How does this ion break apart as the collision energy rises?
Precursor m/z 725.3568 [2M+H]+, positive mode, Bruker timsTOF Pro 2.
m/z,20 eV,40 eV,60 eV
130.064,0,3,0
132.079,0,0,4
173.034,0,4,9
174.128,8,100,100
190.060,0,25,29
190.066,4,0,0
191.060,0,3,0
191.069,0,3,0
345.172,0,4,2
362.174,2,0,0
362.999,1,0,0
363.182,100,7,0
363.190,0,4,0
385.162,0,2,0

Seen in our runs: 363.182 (C21H23N4O2+) tops the low-energy scan, 174.128 (C12H16N+) tops the high-energy scan.
Q: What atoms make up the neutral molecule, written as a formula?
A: C21H22N4O2
Q: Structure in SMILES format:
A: CC(NC(=O)c1n[nH]c2ccccc2c1=O)c1cccc(N2CCCC2)c1
